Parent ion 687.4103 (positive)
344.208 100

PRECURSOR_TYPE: [2M+H]+. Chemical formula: C18H25N5O2. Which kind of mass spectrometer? Bruker timsTOF Pro 2. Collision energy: 20 eV. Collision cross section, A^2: 253.3.
